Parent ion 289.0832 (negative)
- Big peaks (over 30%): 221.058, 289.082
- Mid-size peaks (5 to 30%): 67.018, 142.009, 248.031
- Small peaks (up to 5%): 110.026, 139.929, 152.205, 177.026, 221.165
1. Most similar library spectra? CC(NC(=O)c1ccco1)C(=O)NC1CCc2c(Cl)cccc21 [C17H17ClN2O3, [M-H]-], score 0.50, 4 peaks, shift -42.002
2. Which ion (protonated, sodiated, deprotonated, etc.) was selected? [M-H]-
3. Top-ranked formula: C14H14N2O5
4. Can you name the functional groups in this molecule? amide; furan
5. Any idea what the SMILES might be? O=C(NC1COCC1NC(=O)c1ccco1)c1ccco1
6. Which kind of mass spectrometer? Bruker timsTOF Pro 2
7. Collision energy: stepped 20/40/60 eV
8. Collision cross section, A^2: 184.7
